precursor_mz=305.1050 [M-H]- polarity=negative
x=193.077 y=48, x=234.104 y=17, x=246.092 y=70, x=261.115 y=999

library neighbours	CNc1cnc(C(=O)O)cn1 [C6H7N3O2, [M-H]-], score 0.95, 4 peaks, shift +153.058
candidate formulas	C11H20Cl2N6 (-1.2 ppm), C17H14N4O2 (+2.0 ppm), C13H20ClFN2O3 (-7.7 ppm); 47 CHNOPSFCl formulas within 10 ppm
formula	C17H14N4O2
fragments	261.115 C16H13N4-, 193.077 C13H9N2-
name	4-[2-(1-methyl-1H-pyrazol-5-yl)ethenyl]-2-phenylpyrimidine-5-carboxylic acid
smiles	Cn1nccc1C=Cc1nc(-c2ccccc2)ncc1C(=O)O
instrument	Bruker timsTOF Pro 2
collision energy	20 eV
ccs	177.6
